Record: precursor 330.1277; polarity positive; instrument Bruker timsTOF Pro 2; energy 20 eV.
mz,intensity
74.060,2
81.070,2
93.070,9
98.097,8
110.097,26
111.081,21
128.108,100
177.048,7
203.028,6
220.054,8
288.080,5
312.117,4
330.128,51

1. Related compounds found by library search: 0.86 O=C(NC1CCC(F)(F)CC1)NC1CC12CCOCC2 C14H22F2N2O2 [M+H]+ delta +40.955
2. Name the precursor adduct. [M+H]+
3. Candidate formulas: C17H19N3O2S (+1.9 ppm), C11H19ClF3N5O (-7.9 ppm), C14H21Cl2N5 (+9.2 ppm); 54 CHNOPSFCl formulas within 10 ppm
4. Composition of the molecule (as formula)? C17H19N3O2S
5. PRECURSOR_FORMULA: C17H20N3O2S+
6. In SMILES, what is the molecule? O=C(Nc1csnc1-c1ccccc1)NC1CCOC1C1CC1
